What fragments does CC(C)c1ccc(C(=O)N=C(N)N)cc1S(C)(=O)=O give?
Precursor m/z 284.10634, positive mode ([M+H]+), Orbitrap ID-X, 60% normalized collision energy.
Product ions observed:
**TALL [>30%]** 91.05387 [C7H7+] 115.05390 [C9H7+] 117.06954 [C9H9+] 131.04883 225.05821 [C11H13O3S+]
**MEDIUM [5-30%]** 105.06950 118.07739 [C9H10+] 119.04877 133.06445 134.07231 145.06447 [C10H9O+] 164.02885
